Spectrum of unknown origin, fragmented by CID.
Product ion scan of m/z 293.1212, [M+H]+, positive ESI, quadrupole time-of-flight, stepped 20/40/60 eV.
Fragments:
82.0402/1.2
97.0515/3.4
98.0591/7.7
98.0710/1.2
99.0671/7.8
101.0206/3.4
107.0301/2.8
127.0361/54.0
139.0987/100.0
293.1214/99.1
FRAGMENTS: 127.0361 C7H5F2+; 99.0671 C3H7N4+
FORMULA: C14H14F2N4O
SMILES: Cc1nnc(NC(=O)Cc2ccc(F)cc2F)n1C1CC1
